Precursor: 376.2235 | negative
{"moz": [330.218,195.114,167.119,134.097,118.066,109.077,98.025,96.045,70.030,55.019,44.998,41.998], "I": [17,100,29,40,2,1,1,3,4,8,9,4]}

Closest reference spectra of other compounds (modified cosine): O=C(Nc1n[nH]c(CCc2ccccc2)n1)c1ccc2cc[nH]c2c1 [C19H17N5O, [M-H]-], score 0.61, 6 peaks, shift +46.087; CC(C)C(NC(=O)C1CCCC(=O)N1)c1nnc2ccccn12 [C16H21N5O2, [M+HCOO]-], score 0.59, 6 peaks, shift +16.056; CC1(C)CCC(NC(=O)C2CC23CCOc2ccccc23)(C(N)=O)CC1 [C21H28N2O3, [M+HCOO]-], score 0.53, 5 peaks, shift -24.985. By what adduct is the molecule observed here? [M+HCOO]-. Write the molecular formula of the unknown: C19H29N3O2. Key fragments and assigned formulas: 330.218 C19H28N3O2-; 195.114 C10H15N2O2-; 167.119 C9H15N2O-; 134.097 C9H12N-; 96.045 C5H6NO-; 70.030 C3H4NO-; 55.019 C3H3O-; 41.998 CNO-. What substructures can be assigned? amide; tertiary amine; benzene ring; pyrrolidine. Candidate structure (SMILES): CC(C)c1ccc(NC(=O)CCC(=O)NCCN2CCCC2)cc1. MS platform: Orbitrap ID-X, MSn scans merged into one pseudo-MS2. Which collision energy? merged NCE 15/20/40/60.
